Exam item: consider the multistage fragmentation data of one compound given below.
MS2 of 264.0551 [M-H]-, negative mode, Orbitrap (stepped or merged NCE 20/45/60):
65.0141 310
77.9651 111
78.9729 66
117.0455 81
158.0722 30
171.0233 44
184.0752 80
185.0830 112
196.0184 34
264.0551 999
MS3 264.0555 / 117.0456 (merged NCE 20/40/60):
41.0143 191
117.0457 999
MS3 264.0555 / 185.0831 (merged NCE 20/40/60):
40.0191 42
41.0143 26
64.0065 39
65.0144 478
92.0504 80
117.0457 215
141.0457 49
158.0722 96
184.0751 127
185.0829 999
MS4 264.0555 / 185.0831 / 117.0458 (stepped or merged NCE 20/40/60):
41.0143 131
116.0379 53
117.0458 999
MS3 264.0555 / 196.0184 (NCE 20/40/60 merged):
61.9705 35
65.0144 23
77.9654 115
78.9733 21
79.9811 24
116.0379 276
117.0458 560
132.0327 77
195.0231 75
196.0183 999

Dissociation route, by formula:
C10H10N5O2S-, minus HNO2S gives C10H9N4-
Q: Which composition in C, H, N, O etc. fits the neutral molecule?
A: C10H11N5O2S
Q: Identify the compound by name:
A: 4-[(6-AMINO-4-PYRIMIDINYL)AMINO]BENZENESULFONAMIDE
Q: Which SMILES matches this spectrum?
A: Nc1cc(Nc2ccc(S(N)(=O)=O)cc2)ncn1
